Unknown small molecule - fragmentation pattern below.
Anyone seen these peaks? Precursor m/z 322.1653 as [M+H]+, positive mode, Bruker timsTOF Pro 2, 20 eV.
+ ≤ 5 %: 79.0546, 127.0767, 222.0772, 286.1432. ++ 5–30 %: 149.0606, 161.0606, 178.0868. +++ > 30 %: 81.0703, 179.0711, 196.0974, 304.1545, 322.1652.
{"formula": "C17H23NO5", "smiles": "C1CC(O)CCC1C(=O)NCCc1ccc(C(=O)O)cc1OC"}
